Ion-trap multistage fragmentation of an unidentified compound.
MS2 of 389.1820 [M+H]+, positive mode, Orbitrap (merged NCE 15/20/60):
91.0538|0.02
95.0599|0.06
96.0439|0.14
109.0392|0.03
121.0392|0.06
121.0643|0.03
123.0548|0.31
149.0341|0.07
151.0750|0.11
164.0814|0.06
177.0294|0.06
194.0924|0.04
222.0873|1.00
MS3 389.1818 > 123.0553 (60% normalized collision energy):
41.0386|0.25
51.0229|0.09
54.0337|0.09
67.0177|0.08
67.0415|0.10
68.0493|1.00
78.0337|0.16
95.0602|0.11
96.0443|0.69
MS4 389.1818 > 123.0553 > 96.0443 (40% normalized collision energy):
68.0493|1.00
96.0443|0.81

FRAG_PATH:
C19H25N4O5+ -(C13H18N2O4)-> C6H7N2O+ -(CHN)-> C5H6NO+
Formula	C19H24N4O5
Smiles	CCNC(=O)Nc1ccc(OCC(=O)NCc2cc(OC)cc(OC)c2)nc1
Name	N-[(3,5-DIMETHOXYPHENYL)METHYL]-2-({5-[(ETHYLCARBAMOYL)AMINO]PYRIDIN-2-YL}OXY)ACETAMIDE
